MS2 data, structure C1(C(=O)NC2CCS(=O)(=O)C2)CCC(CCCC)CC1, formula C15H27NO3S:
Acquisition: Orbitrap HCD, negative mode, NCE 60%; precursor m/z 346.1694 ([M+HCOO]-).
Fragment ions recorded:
strong (>30%): 44.9977 63.9619 [O2S-] 78.9853 [CH3O2S-]
medium (5-30%): 182.1541 [C11H20NO-]
weak (<5%): 64.9697 [HO2S-] 208.1697 [C13H22NO-] 236.2010 [C15H26NO-]
